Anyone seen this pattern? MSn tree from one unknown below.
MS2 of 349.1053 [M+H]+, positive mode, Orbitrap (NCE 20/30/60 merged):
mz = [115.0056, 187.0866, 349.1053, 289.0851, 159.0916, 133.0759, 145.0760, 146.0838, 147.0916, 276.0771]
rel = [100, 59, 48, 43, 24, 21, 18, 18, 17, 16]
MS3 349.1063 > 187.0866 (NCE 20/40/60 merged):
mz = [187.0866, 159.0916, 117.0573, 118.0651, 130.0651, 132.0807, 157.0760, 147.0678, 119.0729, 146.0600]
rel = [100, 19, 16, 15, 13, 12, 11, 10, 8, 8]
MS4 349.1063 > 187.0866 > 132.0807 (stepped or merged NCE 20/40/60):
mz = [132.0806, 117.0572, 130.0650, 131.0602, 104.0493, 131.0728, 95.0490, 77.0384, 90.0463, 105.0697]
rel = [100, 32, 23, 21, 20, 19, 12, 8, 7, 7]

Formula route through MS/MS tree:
C16H18ClN4O3+ -(C5H7ClN2O2)-> C11H11N2O+ -(C2HNO)-> C9H10N+
formula: C16H17ClN4O3
smiles: COCC(=O)N1CCc2cc(NC(=O)Cn3cc(Cl)cn3)ccc21
